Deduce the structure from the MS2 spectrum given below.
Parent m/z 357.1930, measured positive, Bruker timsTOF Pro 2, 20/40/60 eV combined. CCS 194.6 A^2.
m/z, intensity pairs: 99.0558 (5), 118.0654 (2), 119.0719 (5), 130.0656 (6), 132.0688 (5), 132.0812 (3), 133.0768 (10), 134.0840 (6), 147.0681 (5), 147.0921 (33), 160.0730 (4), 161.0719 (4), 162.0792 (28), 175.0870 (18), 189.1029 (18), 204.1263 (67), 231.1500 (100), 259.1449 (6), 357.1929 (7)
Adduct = [M+H]+
Formula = C19H24N4O3
Groups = amide, lactam, aniline nitrogen, benzene ring
Smiles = CCCN1C(=O)CCc2cc(NC(C)C(=O)Nc3cc(C)on3)ccc21
Name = N-(5-methyl-1,2-oxazol-3-yl)-2-[(2-oxo-1-propyl-1,2,3,4-tetrahydroquinolin-6-yl)amino]propanamide
